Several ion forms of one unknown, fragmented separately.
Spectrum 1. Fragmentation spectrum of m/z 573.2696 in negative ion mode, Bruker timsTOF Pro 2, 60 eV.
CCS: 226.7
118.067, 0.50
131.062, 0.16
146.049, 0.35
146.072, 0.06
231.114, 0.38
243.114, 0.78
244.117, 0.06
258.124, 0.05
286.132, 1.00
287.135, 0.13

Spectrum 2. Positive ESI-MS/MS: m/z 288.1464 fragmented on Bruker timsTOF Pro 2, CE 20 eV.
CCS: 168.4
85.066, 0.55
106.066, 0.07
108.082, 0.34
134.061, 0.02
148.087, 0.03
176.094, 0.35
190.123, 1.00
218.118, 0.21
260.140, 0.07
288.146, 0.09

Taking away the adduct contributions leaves 287.1384 from 573.2696 as [2M-H]-; 287.1391 from 288.1464 as [M+H]+.
Molecular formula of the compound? C14H17N5O2. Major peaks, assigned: from the [2M-H]- precursor, 286.132 C14H16N5O2-; 118.067 C8H8N-. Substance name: rac-(2R,5R)-5-methyl-N-{3-[(2H-1,2,3,4-tetrazol-5-yl)methyl]phenyl}oxolane-2-carboxamide. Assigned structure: CC1CCC(C(=O)Nc2cccc(Cc3nn[nH]n3)c2)O1.
